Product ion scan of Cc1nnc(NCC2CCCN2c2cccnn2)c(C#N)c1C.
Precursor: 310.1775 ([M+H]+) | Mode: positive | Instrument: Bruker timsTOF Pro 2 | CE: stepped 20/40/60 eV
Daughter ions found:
# dominant [> 30 %]
108.0559 [C5H6N3+],162.1033 [C9H12N3+],310.1781 [C16H20N7+]
# intermediate [5–30 %]
81.0448 [C4H5N2+],120.0562 [C6H6N3+],134.0719 [C7H8N3+]
# minor [≤ 5 %]
149.0599,149.0833 [C7H9N4+]
CCS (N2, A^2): 174.2
